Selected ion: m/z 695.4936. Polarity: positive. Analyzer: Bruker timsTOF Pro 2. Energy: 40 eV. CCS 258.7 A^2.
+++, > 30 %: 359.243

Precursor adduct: [2M+Na]+
Enter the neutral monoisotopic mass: 336.2525
What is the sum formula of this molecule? C18H32N4O2
What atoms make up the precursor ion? C36H64N8NaO4+
Exercise: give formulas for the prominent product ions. 359.243 C18H32N4NaO2+
Sum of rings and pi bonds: 5
